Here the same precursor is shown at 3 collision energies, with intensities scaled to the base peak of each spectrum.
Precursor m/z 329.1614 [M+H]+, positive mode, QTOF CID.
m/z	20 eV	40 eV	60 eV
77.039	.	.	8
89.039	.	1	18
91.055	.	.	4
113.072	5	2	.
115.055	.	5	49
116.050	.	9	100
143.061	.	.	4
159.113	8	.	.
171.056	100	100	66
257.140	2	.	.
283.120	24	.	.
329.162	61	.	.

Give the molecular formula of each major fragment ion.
283.120 C15H15N4O2+; 171.056 C10H7N2O+
MolecularFormula:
C17H20N4O3
Please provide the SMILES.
CCOC(=O)N1CCN(C(=O)c2cc(-c3ccccc3)[nH]n2)CC1
